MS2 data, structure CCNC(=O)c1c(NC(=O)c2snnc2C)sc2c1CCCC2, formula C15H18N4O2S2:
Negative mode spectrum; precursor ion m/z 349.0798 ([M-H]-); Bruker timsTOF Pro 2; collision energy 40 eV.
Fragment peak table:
strong (>30%): 233.0757 205.0441
medium (5-30%): 70.9961 249.0700 176.0415 221.0385 137.0433 261.1064
CCS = 181.3
